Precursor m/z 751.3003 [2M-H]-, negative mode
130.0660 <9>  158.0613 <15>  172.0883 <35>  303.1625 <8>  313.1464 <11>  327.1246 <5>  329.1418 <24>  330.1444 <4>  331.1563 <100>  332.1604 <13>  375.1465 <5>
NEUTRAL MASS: 376.1535
FORMULA: C21H20N4O3
FRAGMENTS: 331.1563 C20H19N4O-, 329.1418 C20H17N4O-, 327.1246 C20H15N4O-, 313.1464 C20H17N4-, 303.1625 C19H19N4-, 172.0883 C10H10N3-, 158.0613 C10H8NO-, 130.0660 C9H8N-
GROUPS: carboxylic acid; amide; benzene ring
NAME: 2-[4-(3,5-dimethyl-1H-1,2,4-triazol-1-yl)benzoyl]-1,2,3,4-tetrahydroisoquinoline-3-carboxylic acid
SMILES: Cc1nc(C)n(-c2ccc(C(=O)N3Cc4ccccc4CC3C(=O)O)cc2)n1
INSTRUMENT: Bruker timsTOF Pro 2
COLLISION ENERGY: 60 eV
CCS: 272.3
